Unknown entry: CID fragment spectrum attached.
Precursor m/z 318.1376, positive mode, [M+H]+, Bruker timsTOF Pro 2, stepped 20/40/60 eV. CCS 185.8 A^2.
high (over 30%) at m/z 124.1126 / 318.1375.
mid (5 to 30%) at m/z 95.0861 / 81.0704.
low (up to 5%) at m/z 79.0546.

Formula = C17H20ClN3O
Groups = amide, tertiary amine, nitrile, benzene ring, pyrrolidine, aryl chloride
Smiles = N#Cc1ccc(NC(=O)CCN2CC3CCCC3C2)cc1Cl
Name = N-(3-chloro-4-cyanophenyl)-3-{octahydrocyclopenta[c]pyrrol-2-yl}propanamide
